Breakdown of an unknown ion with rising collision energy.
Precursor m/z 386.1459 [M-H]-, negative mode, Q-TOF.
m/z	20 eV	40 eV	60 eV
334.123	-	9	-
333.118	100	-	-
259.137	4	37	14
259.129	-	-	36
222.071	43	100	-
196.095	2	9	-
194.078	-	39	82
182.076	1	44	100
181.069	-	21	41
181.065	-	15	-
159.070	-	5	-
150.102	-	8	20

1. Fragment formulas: 222.071 C10H12N3OS-; 182.076 C8H12N3S-; 150.102 C8H12N3-
2. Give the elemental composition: C19H22FN5OS
3. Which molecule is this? N-(2-cyanoethyl)-2-{[5-(cyclopentylmethyl)-4H-1,2,4-triazol-3-yl]sulfanyl}-N-(4-fluorophenyl)acetamide
4. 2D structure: N#CCCN(C(=O)CSc1nnc(CC2CCCC2)[nH]1)c1ccc(F)cc1
